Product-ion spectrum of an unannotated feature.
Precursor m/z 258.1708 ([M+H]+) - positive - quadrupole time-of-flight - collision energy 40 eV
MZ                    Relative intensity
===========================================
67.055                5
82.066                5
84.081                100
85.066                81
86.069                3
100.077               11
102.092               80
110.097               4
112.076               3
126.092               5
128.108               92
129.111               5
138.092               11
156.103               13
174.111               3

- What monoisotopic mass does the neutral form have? 257.1627
- Which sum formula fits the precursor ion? C13H24NO4+
- Assign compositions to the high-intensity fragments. 128.108 C7H14NO+; 85.066 C5H9O+; 84.081 C5H10N+
- formula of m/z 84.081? C5H10N+
- Single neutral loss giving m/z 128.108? C6H10O3
- MolecularFormula: C13H23NO4
- What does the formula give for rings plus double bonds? 3
- Substructure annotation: amide; alcohol; pyrrolidine
- SMILES: CC(OCC1CCCO1)C(=O)N1CCCC1CO
